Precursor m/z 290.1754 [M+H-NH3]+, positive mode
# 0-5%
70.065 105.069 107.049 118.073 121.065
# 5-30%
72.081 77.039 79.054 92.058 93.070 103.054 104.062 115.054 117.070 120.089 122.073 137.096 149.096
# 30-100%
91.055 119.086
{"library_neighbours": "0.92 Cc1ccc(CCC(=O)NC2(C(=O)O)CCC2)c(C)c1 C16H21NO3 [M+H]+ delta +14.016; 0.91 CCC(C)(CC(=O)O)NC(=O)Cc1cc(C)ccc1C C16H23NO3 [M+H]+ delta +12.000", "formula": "C17H26N2O3", "fragments": "149.096 C10H13O+, 119.086 C9H11+, 117.070 C9H9+, 115.054 C9H7+, 104.062 C8H8+, 103.054 C8H7+, 91.055 C7H7+, 77.039 C6H5+", "rdbe": "6", "groups": "amide; benzene ring", "smiles": "Cc1cc(C)c(C)c(OCCC(=O)NCC(C)(C)C(N)=O)c1", "name": "2,2-dimethyl-3-[3-(2,3,5-trimethylphenoxy)propanamido]propanamide", "instrument": "Bruker timsTOF Pro 2", "collision_energy": "60 eV", "ccs": "174.0"}
